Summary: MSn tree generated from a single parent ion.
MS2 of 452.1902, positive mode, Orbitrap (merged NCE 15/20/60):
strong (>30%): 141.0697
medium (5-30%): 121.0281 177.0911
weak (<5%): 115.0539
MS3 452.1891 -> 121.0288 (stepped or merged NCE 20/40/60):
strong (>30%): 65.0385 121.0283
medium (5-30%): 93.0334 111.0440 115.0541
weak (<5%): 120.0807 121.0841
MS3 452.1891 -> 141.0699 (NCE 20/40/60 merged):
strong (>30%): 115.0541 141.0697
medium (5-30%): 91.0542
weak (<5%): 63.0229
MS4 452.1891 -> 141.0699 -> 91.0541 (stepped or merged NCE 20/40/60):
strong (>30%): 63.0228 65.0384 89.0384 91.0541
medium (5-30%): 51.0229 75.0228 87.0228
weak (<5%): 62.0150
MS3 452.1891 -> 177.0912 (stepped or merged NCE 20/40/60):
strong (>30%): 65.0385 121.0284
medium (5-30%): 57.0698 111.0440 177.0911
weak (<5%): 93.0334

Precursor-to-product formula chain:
C26H30NO4S+ -(C19H25NO2S)-> C7H5O2+
C26H30NO4S+ -(C15H21NO4S)-> C11H9+ -(C4H2)-> C7H7+
C26H30NO4S+ -(C15H17NO2S)-> C11H13O2+
Adduct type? [M+H]+. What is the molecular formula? C26H29NO4S. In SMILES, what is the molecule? CC(C)COc1ccc(C(=O)N(Cc2cccc3ccccc23)C2CCS(=O)(=O)C2)cc1.
